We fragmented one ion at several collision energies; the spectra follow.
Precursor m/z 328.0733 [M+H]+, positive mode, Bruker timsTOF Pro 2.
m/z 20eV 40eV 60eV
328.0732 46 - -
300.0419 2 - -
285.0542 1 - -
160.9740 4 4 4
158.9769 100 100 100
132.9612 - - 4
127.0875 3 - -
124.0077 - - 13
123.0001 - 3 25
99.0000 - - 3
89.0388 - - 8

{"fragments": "158.9769 C7H5Cl2+, 124.0077 C7H5Cl+, 123.0001 C7H4Cl+", "formula": "C13H15Cl2N5O", "smiles": "Clc1ccc(Cn2nnnc2N2CCCOCC2)c(Cl)c1"}
